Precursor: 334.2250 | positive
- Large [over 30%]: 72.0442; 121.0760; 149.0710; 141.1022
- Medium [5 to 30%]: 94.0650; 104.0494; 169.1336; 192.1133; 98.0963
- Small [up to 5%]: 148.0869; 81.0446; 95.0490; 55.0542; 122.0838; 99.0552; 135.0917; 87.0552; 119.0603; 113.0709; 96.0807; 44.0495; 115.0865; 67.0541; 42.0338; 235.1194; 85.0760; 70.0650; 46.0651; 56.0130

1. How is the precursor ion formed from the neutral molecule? [M+H]+
2. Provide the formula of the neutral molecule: C17H27N5O2
3. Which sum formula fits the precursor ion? C17H28N5O2+
4. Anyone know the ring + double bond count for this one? 7
5. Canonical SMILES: C1c2cncn2CCC1C(=O)N1CCN(C(=O)N(C)C)CC1(C)C
6. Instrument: Orbitrap ID-X
7. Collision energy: 60% (normalized)
